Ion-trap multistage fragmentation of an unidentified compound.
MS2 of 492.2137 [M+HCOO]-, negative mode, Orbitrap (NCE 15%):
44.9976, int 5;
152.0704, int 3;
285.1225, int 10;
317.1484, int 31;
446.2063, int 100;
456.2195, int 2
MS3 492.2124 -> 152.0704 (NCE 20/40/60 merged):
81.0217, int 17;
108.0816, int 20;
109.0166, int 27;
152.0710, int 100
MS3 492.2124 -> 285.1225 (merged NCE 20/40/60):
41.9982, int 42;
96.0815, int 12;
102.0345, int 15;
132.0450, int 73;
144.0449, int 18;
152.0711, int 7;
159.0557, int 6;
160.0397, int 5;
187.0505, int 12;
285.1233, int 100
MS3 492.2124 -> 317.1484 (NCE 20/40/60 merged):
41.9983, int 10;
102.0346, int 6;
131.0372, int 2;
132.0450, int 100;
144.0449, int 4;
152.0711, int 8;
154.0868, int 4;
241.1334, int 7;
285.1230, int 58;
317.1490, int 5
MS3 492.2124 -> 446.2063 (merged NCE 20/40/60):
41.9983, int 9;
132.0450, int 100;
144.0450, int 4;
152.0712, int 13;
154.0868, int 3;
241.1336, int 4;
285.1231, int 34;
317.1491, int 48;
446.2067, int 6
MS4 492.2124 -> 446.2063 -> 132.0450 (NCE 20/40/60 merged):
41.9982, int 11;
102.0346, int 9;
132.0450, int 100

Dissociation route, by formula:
C27H30N3O6- -(C11H13NO3)-> C16H17N2O3-
C27H30N3O6- -(C10H9NO2)-> C17H21N2O4-
C27H30N3O6- -(CH2O2)-> C26H28N3O4- -(C18H22N2O3)-> C8H6NO-
FORMULA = C26H29N3O4
SMILES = c1cccc2[nH]cc(CC(NC(=O)C(CC(C)C)N3Cc4ccccc4C3=O)C(=O)OC)c12
NAME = EiM08-03966
